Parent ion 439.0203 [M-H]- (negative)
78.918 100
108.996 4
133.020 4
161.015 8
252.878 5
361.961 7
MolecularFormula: C17H15BrF2N4O3
Groups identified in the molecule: amide, alcohol, aniline nitrogen, benzene ring, imidazole, aryl fluoride, aryl bromide
Annotated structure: Cn1cnc2c(F)c(Nc3ccc(Br)cc3F)c(C(=O)NOCCO)cc21
Which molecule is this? Binimetinib
Which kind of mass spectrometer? Orbitrap ID-X
Which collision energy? 60% (normalized)
